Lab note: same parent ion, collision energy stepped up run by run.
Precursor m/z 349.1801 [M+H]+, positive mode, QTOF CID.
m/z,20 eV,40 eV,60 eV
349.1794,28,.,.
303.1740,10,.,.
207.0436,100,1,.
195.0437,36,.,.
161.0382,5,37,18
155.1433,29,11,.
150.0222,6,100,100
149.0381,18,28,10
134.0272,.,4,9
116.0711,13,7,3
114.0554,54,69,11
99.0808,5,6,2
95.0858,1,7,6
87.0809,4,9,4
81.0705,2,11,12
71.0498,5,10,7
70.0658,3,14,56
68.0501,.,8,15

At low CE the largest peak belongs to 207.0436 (C6H11N2O4S+); by high CE, 150.0222 (C4H8NO3S+) is largest.
Formula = C15H28N2O5S
Smiles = CC(C)(C)C1OCCCC1CNS(=O)(=O)N1CCCC1C(=O)O
